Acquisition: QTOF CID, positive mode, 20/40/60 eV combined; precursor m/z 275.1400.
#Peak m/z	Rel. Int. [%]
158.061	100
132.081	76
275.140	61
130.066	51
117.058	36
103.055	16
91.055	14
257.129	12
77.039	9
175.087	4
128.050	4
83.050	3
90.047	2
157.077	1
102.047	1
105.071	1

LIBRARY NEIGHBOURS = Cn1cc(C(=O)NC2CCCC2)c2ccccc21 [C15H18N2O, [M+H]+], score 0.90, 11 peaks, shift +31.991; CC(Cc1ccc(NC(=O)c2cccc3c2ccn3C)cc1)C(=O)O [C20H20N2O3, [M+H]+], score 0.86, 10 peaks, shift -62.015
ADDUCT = [M+H]+
CANDIDATE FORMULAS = C8H18N8OS (+1.1 ppm), C15H18N2O3 (+3.6 ppm), C9H19N6O2P (+7.3 ppm), C15H21ClF2 (+10.0 ppm); 20 CHNOPSFCl formulas within 10 ppm
FORMULA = C15H18N2O3
DIAGNOSTIC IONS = 77.039 = phenyl
NAME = N-[(1R,3R,4S)-3,4-dihydroxycyclopentyl]-1-methyl-1H-indole-4-carboxamide
SMILES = Cn1ccc2c(C(=O)NC3CC(O)C(O)C3)cccc21
